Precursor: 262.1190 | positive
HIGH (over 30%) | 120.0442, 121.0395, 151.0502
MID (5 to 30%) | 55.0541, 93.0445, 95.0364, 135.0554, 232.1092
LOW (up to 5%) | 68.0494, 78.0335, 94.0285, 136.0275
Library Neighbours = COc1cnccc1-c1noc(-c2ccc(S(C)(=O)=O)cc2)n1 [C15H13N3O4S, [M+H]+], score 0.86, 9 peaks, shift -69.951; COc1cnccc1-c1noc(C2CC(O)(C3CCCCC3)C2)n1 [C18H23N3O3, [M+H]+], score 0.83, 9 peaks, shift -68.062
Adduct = [M+H]+
Neutral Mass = 261.1113
Candidate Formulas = C13H15N3O3 (+1.5 ppm), C8H18F3N3OS (-2.1 ppm), C9H19F3NO2P (+4.5 ppm), C11H20NO4P (-4.9 ppm); 8 CHNOPSFCl formulas within 5 ppm
Formula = C13H15N3O3
Smiles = CCC1(c2nc(-c3ccncc3OC)no2)COC1
Name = 4-[5-(3-ethyloxetan-3-yl)-1,2,4-oxadiazol-3-yl]-3-methoxypyridine
Instrument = Orbitrap ID-X
Collision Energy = 60% (normalized)
